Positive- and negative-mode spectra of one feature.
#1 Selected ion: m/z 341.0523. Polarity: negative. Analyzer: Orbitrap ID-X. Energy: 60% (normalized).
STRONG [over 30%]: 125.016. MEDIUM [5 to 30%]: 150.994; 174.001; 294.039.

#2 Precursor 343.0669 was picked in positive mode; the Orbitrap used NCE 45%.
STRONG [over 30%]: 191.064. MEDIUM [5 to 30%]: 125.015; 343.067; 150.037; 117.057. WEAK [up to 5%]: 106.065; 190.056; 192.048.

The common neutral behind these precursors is 342.0596 from 341.0523 as [M-H]-; 342.0596 from 343.0669 as [M+H]+.
formula: C18H15ClN2OS
smiles: Cc1nc(-c2cccc(NC(=O)Cc3ccc(Cl)cc3)c2)cs1
